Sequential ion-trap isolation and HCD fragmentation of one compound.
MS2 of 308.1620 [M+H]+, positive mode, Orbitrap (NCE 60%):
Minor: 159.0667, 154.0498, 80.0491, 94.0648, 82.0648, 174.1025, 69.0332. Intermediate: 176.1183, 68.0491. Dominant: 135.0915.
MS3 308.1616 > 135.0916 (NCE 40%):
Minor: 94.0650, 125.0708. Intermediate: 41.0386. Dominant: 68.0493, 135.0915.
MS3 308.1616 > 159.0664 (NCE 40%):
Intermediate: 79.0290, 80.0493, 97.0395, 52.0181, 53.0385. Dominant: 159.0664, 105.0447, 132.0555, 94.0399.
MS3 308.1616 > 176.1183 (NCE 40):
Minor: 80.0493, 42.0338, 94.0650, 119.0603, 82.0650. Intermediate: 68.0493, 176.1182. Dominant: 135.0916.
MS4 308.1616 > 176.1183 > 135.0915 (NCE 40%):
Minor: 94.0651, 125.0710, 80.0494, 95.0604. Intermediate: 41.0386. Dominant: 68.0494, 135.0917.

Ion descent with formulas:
C16H18N7+ -(C8H11N3)-> C8H7N4+
C16H18N7+ -(C6H4N4)-> C10H14N3+ -(C2H3N)-> C8H11N2+
1. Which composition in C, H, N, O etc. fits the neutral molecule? C16H17N7
2. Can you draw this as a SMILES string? CN(c1ccnc(C2CC2)n1)C1CN(c2nccnc2C#N)C1
